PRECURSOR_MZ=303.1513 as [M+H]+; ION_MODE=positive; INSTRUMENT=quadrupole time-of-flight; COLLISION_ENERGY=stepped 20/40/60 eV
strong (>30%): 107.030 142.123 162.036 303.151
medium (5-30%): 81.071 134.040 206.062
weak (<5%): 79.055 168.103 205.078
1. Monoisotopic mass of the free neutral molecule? 302.1431
2. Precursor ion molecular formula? C17H20FN2O2+
3. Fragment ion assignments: 206.062 C11H9FNO2+, 205.078 C11H10FN2O+, 162.036 C9H5FNO+, 142.123 C8H16NO+, 134.040 C8H5FN+, 81.071 C6H9+
4. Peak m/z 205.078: C11H10FN2O+
5. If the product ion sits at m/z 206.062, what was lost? C6H11N
6. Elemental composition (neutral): C17H19FN2O2
7. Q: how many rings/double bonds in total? 9
8. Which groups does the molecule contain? amide, benzene ring, indole, morpholine, aryl fluoride
9. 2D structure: O=C(c1cc2c(F)cccc2[nH]1)N1CCOC2CCCCC21
